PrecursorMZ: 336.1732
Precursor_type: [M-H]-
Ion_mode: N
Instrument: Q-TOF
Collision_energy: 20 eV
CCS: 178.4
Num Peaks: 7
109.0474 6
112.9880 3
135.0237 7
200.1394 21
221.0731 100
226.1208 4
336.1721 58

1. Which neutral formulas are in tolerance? C17H24FN3O3 (+0.9 ppm), C12H24F5N3O2 (+4.8 ppm), C12H27N5O4S (+6.2 ppm), C15H24ClN7 (+6.8 ppm), C14H28FN3O3S (-9.1 ppm); 28 CHNOPSFCl formulas within 10 ppm
2. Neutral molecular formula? C17H24FN3O3
3. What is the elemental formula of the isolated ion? C17H23FN3O3-
4. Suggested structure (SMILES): COC1CCCN(C(=O)NCCNC(=O)Cc2ccc(F)cc2)C1
